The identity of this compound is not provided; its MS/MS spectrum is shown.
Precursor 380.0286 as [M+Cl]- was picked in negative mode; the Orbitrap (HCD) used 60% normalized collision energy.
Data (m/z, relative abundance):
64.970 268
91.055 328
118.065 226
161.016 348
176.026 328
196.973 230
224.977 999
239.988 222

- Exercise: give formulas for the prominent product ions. 224.977 C10H6ClO2S-; 161.016 C10H6Cl-; 64.970 HO2S-
- Assignment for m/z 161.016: C10H6Cl-
- Top-ranked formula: C18H16ClNO2S
- What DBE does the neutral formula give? 11
- Name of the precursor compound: 4-chloro-N-(2-phenylethyl)-1-naphthalenesulfonamide
- Connectivity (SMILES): O=S(=O)(NCCc1ccccc1)c1ccc(Cl)c2ccccc12
